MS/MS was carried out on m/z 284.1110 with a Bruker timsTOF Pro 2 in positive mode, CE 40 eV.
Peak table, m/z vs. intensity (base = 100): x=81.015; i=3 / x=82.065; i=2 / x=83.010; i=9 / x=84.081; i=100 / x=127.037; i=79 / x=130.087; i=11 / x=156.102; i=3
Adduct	[M+H]+
Neutral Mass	283.1031
Precursor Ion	C11H17F3NO4+
Fragments	130.087 C6H12NO2+, 127.037 C4H6F3O+, 84.081 C5H10N+
Diagnostic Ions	84.081 = tetrahydropyridinium (piperidine type)
Formula	C11H16F3NO4
Rdbe	3
Groups	carboxylic acid; amide; piperidine; trifluoromethyl
Smiles	CC(OCC(F)(F)F)C(=O)N1CCCCC1C(=O)O
